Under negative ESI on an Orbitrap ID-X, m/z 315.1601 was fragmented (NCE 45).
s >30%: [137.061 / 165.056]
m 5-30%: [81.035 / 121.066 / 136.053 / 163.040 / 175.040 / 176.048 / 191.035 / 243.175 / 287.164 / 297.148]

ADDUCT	[M-H]-
NEUTRAL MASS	316.1675
PRECURSOR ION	C19H23O4-
FRAGMENTS	297.148 C19H21O3-; 287.164 C18H23O3-; 243.175 C17H23O-; 191.035 C10H7O4-; 165.056 C9H9O3-; 163.040 C9H7O3-; 137.061 C8H9O2-; 136.053 C8H8O2-
NEUTRAL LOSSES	H2O (water) to 297.148; CO (carbon monoxide) to 287.164
FORMULA	C19H24O4
RDBE	8
CLASS	Organooxygen compounds / Carbonyl compounds
NP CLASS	Polyketides; Aromatic polyketides
GROUPS	ketone, aldehyde, phenol, benzene ring
SMILES	CCC(C)C=C(C)C=CC(=O)Cc1cc(O)c(C)c(O)c1C=O
NAME	6-[(3E,5E,7S)-5,7-dimethyl-2-oxonona-3,5-dienyl]-2,4-dihydroxy-3-methylbenzaldehyde
